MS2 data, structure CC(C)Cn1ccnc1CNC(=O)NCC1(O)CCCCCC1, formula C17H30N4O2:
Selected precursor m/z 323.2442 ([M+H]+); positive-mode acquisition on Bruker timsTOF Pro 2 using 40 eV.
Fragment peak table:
(81.045, 204) [C4H5N2+] (83.061, 24) [C4H7N2+] (95.061, 31) [C5H7N2+] (96.081, 39) [C6H10N+] (110.097, 20) [C7H12N+] (124.051, 170) [C5H6N3O+] (137.108, 999) [C8H13N2+] (154.135, 49) [C8H16N3+] (180.114, 503) [C9H14N3O+]
CCS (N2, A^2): 184.2
